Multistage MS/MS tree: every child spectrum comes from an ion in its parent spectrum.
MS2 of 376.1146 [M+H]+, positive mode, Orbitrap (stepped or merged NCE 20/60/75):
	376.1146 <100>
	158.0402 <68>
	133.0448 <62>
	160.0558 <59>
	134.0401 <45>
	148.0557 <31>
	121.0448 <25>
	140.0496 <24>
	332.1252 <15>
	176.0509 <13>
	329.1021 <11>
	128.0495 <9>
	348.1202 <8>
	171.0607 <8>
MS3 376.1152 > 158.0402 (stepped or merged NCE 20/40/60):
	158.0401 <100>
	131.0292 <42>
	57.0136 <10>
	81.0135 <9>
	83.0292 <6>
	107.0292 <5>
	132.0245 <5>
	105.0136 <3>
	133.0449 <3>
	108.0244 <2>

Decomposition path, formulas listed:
C23H16F2NO2+ -(C13H11FO2)-> C10H5FN+
Question: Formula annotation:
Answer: C23H15F2NO2
Question: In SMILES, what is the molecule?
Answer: Cc1c(-c2ccc(-c3ccccc3F)cc2)nc2ccc(F)cc2c1C(=O)O
Question: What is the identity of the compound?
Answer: Brequinar
